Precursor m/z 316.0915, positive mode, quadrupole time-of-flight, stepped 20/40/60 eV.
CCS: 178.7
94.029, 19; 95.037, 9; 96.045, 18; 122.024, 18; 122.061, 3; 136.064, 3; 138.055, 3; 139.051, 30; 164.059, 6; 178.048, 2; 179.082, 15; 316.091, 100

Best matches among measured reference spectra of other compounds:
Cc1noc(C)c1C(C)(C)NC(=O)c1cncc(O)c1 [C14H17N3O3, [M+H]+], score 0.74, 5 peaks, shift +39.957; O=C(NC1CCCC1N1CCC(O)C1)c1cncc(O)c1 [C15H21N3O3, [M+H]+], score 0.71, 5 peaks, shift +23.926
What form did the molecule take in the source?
[M+H]+
Anyone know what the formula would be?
C13H12F3N3O3
What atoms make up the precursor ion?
C13H13F3N3O3+
Structure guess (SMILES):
CC(C)(NC(=O)c1cncc(O)c1)c1cc(C(F)(F)F)on1
